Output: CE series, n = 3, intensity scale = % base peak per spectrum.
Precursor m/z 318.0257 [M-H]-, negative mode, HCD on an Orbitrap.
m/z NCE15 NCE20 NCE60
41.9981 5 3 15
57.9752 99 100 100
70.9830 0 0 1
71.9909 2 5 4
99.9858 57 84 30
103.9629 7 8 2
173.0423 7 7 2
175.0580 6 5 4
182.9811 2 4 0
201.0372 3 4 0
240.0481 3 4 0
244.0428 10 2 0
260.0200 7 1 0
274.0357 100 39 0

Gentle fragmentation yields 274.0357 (C14H12NOS2-) as the main ion, while stronger fragmentation makes 57.9752 (CNS-) the main ion.
Fragments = 274.0357 C14H12NOS2-; 244.0428 C13H10NO2S-; 99.9858 C3H2NOS-; 57.9752 CNS-; 41.9981 CNO-
Formula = C15H13NO3S2
Class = Amino acids, peptides, and analogues
Smiles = CC(=Cc1ccccc1)C=C1SC(=S)N(CC(=O)O)C1=O
Name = Epalrestate
